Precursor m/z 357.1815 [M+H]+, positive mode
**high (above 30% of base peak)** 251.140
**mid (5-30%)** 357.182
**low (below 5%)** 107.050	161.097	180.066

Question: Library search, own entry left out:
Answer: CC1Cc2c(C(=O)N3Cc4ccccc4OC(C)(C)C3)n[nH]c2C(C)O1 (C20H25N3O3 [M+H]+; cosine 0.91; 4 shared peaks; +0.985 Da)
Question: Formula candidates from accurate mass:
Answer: C13H30ClN4O3P (-0.5 ppm), C17H25FN2O5 (-1.5 ppm), C20H24N2O4 (+1.7 ppm), C15H25ClN6O2 (+4.1 ppm), C10H28N8O2S2 (-9.7 ppm); 61 CHNOPSFCl formulas within 10 ppm
Question: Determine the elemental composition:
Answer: C20H24N2O4
Question: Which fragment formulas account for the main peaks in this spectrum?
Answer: 251.140 C13H19N2O3+
Question: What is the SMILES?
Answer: CC1(C)CN(C(=O)c2coc(C3CCOCC3)n2)Cc2ccccc2O1
Question: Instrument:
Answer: Bruker timsTOF Pro 2
Question: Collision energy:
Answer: 20 eV
Question: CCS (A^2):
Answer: 189.3
